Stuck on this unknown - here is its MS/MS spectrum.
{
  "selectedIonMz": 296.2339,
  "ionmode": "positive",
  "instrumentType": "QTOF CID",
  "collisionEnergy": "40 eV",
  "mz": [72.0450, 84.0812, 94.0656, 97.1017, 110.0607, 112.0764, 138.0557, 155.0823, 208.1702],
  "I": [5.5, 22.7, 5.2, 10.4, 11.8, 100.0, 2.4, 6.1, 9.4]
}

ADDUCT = [M+H]+
FORMULA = C16H29N3O2
SMILES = CN(C)C(=O)N1CCC(C(=O)NC2CCCCCC2)CC1
